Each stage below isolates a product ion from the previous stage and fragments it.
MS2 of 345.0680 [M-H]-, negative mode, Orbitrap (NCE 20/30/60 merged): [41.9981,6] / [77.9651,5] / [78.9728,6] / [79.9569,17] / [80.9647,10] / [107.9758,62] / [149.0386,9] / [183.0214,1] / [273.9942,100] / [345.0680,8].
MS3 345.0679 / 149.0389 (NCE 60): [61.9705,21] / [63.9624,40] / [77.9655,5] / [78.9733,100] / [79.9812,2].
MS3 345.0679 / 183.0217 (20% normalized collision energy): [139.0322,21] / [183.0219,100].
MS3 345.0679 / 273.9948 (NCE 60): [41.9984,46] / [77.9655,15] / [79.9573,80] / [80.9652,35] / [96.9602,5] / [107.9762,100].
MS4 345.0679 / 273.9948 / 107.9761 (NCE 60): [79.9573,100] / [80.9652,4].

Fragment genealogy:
C14H18ClN2O4S-, minus C10H9ClO2 gives C4H9N2O2S-
C14H18ClN2O4S-, minus C5H10N2O2S gives C9H8ClO2-
C14H18ClN2O4S-, minus C4H9N gives C10H9ClNO4S-
Formula	C14H19ClN2O4S
Name	2-[(4-chlorophenyl)methyl]-3-[(pyrrolidine-1-sulfonyl)amino]propanoic acid
Smiles	Clc1ccc(CC(CNS(=O)(=O)N2CCCC2)C(=O)O)cc1
